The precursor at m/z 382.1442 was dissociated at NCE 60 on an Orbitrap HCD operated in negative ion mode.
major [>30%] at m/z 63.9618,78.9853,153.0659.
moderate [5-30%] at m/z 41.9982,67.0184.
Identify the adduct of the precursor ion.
[M-H]-
Provide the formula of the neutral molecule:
C17H25N3O5S
Enter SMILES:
O=C(NCCN1CCS(=O)(=O)CC1)C1CCCCN1C(=O)c1ccco1
